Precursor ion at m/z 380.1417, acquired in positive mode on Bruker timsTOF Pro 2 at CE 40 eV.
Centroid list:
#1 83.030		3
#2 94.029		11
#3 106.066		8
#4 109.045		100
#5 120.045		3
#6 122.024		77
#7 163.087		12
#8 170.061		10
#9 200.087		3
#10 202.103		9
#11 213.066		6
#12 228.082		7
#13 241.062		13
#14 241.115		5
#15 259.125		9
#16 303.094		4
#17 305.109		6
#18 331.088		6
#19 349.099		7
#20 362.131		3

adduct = [M+H]+
formula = C21H18FN3O3
smiles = CNC(=O)c1cccc(NC(=O)c2cccnc2OCc2ccccc2F)c1
